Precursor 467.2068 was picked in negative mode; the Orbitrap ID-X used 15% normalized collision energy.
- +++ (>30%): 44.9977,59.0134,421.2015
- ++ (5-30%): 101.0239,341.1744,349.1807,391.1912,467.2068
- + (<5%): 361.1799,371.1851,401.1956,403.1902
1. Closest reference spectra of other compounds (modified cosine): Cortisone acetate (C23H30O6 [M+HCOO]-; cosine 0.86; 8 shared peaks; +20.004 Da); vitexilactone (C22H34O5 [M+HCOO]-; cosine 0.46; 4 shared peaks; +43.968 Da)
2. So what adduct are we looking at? [M+HCOO]-
3. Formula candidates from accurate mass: C15H32ClN8O2P (+2.7 ppm), C15H31F4N4O3P (+3.8 ppm), C20H36Cl2N2O3 (-4.0 ppm), C23H31FO6 (-4.4 ppm); 60 CHNOPSFCl formulas within 5 ppm
4. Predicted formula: C23H31FO6
5. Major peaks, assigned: 421.2015 C23H30FO6-; 349.1807 C23H25O3-; 341.1744 C21H25O4-; 59.0134 C2H3O2-; 44.9977 CHO2-
6. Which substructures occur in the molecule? ester; ketone; alcohol; steroid-type tetracycle
7. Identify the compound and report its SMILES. CC(=O)OCC(=O)C1(O)CCC2C3CCC4=CC(=O)CCC4(C)C3(F)C(O)CC21C
8. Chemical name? Fludrocortisone acetate
